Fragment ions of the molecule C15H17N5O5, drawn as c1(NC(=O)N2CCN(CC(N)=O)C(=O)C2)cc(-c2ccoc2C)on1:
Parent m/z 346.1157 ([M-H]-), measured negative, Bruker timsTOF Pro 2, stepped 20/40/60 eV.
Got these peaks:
73.0397 (8), 99.0192 (23), 138.0668 (7), 148.0401 (29), 154.0620 (6), 156.0776 (100), 163.0513 (8), 182.0569 (8), 301.0939 (11), 303.1088 (42), 328.1042 (12), 346.1156 (85)
Ion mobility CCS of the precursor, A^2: 184.0
